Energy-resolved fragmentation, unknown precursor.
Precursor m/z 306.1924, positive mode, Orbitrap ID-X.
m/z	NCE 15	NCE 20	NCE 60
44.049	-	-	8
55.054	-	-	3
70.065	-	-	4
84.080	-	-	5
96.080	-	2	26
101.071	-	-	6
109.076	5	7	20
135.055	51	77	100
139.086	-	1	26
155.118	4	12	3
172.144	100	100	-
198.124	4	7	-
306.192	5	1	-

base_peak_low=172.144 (C8H18N3O+); base_peak_high=135.055 (C7H7N2O+)
{"adduct": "[M+H]+", "formula": "C15H23N5O2", "smiles": "CNC(=O)CN1CCC(NC(=O)Nc2ccnc(C)c2)CC1"}
